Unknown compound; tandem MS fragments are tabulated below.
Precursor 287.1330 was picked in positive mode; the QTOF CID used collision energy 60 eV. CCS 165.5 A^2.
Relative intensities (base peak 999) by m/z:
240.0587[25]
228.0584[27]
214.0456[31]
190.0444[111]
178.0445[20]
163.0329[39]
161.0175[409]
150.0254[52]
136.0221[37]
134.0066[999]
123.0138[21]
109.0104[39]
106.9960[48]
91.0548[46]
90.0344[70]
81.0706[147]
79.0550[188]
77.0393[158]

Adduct [M+H]+ -> M = 287.1330 - 1.0073 = 286.1257 Da
We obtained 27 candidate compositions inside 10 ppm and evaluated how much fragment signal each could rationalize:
C9H17F3N4O3 +1.6 ppm, 77%
C15H18N4S +1.8 ppm, 99%
C12H19FN4OS -2.2 ppm, 77%
C12H16F2N4O2 +5.6 ppm, 95%
C11H18N4O5 -7.0 ppm, 68%
C15H18N4S accounts for m/z 214.0456 as C11H8N3S+, something the runner-up C12H16F2N4O2 cannot do.
Of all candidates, C15H18N4S explains the product ions best (+1.8 ppm, RDBE 9).
Key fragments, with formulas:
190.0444 C9H8N3S+, loss of C6H11N
163.0329 C8H7N2S+, loss of C7H12N2
161.0175 C8H5N2S+, loss of C7H14N2
91.0548 C7H7+, loss of C8H12N4S
81.0706 C6H9+, loss of C9H10N4S
79.0550 C6H7+, loss of C9H12N4S
77.0393 C6H5+, loss of C9H14N4S
Possible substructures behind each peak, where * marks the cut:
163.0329 *c1cncc(-c2cccs2)n1
161.0175 *c1cncc(-c2cccs2)n1
With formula C15H18N4S, the structure that explains the spectrum is NC1CCC2CN(c3cncc(-c4cccs4)n3)CC12.
